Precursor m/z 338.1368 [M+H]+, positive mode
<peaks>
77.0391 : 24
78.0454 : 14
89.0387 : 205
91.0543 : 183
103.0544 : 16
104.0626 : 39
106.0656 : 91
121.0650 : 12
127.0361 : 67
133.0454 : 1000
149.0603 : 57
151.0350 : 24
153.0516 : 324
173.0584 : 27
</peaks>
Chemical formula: C18H18F3NO2
Composition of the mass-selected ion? C18H19F3NO2+
Can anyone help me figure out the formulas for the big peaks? 149.0603 C9H9O2+; 106.0656 C7H8N+; 104.0626 C8H8+; 91.0543 C7H7+; 89.0387 C7H5+
Putative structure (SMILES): COCc1ccc(C(=O)NC(C)c2cccc(C(F)(F)F)c2)cc1
Instrument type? Bruker timsTOF Pro 2
Energy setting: 60 eV
Collision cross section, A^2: 182.8
